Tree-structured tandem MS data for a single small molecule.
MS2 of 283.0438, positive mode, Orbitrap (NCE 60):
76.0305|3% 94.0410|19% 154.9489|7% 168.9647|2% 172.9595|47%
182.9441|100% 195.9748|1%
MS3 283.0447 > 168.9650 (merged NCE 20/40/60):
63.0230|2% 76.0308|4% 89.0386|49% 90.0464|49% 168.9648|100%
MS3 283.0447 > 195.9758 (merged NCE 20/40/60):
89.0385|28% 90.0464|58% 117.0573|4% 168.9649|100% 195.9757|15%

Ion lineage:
C12H16BrN2O+ -(C4H9NO)-> C8H7BrN+
1. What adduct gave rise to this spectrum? [M+H]+
2. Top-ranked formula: C12H15BrN2O
3. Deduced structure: NCC1CCN(C(=O)c2ccc(Br)cc2)C1
